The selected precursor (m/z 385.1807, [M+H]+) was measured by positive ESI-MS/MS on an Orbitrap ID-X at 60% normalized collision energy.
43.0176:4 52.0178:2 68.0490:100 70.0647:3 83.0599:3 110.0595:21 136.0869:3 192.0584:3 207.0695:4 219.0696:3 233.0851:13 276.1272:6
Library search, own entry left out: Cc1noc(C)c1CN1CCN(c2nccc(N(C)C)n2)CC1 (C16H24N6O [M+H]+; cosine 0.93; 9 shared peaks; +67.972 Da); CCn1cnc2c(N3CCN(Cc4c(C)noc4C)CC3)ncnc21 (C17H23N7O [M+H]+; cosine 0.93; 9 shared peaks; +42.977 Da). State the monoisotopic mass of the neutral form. 384.1732. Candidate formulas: C19H24N6OS (+0.5 ppm), C17H33ClO5S (-0.8 ppm), C16H22F2N6O3 (+3.3 ppm), C13H27Cl2FN8 (+3.8 ppm); 45 CHNOPSFCl formulas within 5 ppm. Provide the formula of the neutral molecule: C19H24N6OS. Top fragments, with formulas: 233.0851 C11H13N4S+, 110.0595 C6H8NO+, 68.0490 C4H6N+. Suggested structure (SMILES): Cc1nc(C)sc1-c1ccc(N2CCN(Cc3c(C)noc3C)CC2)nn1.
